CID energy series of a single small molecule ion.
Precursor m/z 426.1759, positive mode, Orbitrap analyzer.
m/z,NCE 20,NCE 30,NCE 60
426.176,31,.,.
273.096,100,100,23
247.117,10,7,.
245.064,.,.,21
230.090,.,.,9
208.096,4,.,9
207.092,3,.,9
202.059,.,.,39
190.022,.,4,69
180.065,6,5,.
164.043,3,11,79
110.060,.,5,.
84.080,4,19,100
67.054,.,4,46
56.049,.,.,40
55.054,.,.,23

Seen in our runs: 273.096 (C11H12F3N4O+) tops the low-energy scan, 84.080 (C5H10N+) tops the high-energy scan.
Adduct	[M+H]+
Formula	C19H22F3N5O3
Smiles	c1(OC)cc(NC(=O)N2CCC(Nc3cc(C(F)(F)F)ncn3)CC2)ccc1OC
